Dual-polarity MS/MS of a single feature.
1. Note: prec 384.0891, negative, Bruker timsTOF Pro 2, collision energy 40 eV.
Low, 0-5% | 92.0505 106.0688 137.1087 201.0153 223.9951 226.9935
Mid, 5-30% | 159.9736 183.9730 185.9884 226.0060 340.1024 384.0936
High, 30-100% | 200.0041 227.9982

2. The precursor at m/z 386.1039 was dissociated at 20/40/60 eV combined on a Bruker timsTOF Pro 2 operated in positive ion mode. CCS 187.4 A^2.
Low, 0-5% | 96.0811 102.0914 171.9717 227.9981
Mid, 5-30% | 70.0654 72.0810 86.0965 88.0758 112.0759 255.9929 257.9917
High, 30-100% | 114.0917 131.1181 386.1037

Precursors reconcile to 385.0964 from 384.0891 as [M-H]-; 385.0966 from 386.1039 as [M+H]+.
FORMULA	C17H21Cl2N3O3
FRAGMENTS	from the [M-H]- precursor, 340.1024 C16H20Cl2N3O-; 200.0041 C9H8Cl2N-; 185.9884 C8H6Cl2N-; 183.9730 C8H4Cl2N-; 159.9736 C6H4Cl2N-
SMILES	CN1CCOC(CNC(=O)C2CCN(c3ccc(Cl)c(Cl)c3)C2=O)C1
